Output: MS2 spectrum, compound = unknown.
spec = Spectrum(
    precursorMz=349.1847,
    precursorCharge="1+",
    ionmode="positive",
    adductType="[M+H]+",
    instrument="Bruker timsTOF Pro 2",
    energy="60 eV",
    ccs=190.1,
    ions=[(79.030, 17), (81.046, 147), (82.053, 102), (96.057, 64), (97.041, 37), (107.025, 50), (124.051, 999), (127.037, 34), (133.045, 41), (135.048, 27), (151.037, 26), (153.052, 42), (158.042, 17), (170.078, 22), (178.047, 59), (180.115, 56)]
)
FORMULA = C18H22F2N4O
SMILES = CCCCn1ncc(NC(=O)N2CCc3c(F)ccc(F)c3C2)c1C
